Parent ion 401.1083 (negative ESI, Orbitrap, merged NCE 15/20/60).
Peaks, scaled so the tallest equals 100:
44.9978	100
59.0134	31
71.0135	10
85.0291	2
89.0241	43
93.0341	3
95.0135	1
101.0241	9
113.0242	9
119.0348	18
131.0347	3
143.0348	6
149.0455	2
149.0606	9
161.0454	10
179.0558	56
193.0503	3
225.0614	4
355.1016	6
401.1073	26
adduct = [M+HCOO]-
candidate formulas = C7H17ClF4N8O2 (+0.5 ppm), C18H17FN4OS (-1.7 ppm), C16H20O9 (-1.8 ppm), C10H19ClF2N8S (-2.5 ppm), C10H16ClF3N8O (+3.7 ppm); 51 CHNOPSFCl formulas within 5 ppm
formula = C16H20O9
fragments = 179.0558 C6H11O6-; 161.0454 C6H9O5-; 119.0348 C4H7O4-; 101.0241 C4H5O3-; 89.0241 C3H5O3-; 71.0135 C3H3O2-; 59.0134 C2H3O2-; 44.9978 CHO2-
class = Organic oxygen compounds > Organooxygen compounds > Carbohydrates and carbohydrate conjugates
np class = Terpenoids > Monoterpenoids
smiles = C=CC1C2=CCOC(=O)C2=COC1OC1OC(CO)C(O)C(O)C1O
name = Gentiopicroside
